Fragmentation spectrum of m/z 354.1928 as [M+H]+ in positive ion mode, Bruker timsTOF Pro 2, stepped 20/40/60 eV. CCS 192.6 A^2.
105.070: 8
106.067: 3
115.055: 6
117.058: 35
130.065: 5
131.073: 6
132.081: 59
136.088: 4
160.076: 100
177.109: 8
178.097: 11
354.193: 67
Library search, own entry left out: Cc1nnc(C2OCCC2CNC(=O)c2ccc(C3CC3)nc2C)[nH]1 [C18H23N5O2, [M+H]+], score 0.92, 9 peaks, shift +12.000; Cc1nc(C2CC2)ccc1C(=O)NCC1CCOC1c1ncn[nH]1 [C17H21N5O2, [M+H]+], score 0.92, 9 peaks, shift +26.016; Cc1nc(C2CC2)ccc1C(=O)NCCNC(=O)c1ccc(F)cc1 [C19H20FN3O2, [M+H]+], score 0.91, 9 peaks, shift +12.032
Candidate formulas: C11H25ClFN9O (+0.2 ppm), C19H23N5O2 (+1.0 ppm), C16H29F2NO3S (+5.4 ppm), C12H28N5O5P (+7.7 ppm), C16H27N5O2S (-8.6 ppm); 34 CHNOPSFCl formulas within 10 ppm
What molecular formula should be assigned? C19H23N5O2
Write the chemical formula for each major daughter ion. 178.097 C9H12N3O+; 160.076 C10H10NO+; 136.088 C7H10N3+; 132.081 C9H10N+; 131.073 C9H9N+; 130.065 C9H8N+; 117.058 C8H7N+; 115.055 C9H7+
What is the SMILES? O=C(NC1CCC(=O)NC1c1ccnn1C)c1ccc(C2CC2)nc1C
